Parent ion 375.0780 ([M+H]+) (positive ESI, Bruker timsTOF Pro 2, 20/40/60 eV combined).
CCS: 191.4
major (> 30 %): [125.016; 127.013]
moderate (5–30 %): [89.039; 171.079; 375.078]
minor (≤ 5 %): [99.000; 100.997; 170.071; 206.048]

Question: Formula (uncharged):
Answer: C18H16Cl2N4O
Question: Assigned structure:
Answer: Cc1cc(C)n(-c2ccc(Cl)c(C(=O)NCc3ccc(Cl)cc3)n2)n1
